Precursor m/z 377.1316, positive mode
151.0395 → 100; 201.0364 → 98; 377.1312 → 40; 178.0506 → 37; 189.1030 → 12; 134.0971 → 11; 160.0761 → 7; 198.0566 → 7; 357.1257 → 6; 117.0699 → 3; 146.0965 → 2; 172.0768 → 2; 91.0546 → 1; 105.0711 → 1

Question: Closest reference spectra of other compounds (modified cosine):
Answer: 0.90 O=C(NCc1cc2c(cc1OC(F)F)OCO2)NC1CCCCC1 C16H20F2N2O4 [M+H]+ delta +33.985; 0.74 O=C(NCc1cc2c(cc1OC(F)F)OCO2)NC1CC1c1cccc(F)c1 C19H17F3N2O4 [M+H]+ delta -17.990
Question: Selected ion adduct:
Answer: [M+H]+
Question: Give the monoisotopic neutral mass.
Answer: 376.1235
Question: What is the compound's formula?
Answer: C19H18F2N2O4
Question: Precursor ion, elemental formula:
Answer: C19H19F2N2O4+
Question: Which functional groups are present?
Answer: urea; benzene ring
Question: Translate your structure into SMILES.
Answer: O=C(NCc1cc2c(cc1OC(F)F)OCO2)NCC1Cc2ccccc21
Question: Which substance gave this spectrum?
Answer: 3-({bicyclo[4.2.0]octa-1,3,5-trien-7-yl}methyl)-1-{[6-(difluoromethoxy)-1,3-dioxaindan-5-yl]methyl}urea
Question: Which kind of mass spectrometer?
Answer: Bruker timsTOF Pro 2
Question: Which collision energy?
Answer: 20 eV
Question: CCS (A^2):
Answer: 180.9
